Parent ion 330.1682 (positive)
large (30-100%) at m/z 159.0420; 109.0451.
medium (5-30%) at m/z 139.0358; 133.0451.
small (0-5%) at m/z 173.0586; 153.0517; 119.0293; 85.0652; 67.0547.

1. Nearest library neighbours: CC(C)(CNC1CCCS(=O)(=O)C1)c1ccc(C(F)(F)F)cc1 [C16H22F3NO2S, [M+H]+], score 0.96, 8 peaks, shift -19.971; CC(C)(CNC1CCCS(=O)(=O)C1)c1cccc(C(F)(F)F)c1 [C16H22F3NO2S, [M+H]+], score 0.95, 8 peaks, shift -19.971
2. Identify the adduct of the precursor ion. [M+H]+
3. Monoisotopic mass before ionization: 329.1603
4. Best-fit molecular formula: C17H22F3NO2
5. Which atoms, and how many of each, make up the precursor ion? C17H23F3NO2+
6. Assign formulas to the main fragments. 159.0420 C8H6F3+; 139.0358 C8H5F2+; 109.0451 C7H6F+
7. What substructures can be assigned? amide; benzene ring; trifluoromethyl
8. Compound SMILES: CC(C)C(NC(=O)C1CCOCC1)c1cccc(C(F)(F)F)c1
9. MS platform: Bruker timsTOF Pro 2
10. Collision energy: 60 eV
11. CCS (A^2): 175.8
